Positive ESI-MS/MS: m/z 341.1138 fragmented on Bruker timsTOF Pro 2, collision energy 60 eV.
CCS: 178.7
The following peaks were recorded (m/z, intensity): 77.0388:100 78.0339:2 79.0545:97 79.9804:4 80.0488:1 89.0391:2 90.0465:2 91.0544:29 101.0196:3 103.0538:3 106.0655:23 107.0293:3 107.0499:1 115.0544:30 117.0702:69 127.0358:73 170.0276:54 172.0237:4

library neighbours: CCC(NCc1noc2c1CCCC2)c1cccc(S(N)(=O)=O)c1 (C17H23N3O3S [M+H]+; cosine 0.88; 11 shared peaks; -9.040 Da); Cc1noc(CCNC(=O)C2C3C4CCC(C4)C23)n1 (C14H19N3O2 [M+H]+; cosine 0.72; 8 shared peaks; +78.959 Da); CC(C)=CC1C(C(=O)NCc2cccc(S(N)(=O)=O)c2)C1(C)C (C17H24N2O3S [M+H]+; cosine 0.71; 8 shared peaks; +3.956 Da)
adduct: [M+H]+
formula: C16H18F2N2O2S
smiles: CCC(NCc1cc(F)ccc1F)c1cccc(S(N)(=O)=O)c1
